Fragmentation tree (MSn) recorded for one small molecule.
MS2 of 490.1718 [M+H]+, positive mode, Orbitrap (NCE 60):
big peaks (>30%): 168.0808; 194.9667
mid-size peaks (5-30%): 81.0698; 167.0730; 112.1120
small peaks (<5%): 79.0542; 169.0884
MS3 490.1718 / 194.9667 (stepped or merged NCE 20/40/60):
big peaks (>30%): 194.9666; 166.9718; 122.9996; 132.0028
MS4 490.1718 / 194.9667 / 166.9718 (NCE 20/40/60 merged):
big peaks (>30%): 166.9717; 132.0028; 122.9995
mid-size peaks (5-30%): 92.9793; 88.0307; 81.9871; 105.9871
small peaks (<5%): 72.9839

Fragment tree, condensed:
C28H29ClN3OS+, minus C19H25N3 gives C9H4ClOS+, minus CO gives C8H4ClS+
formula: C28H28ClN3OS
smiles: CNC1CCC(N(Cc2cccc(-c3ccncc3)c2)C(=O)c2sc3ccccc3c2Cl)CC1
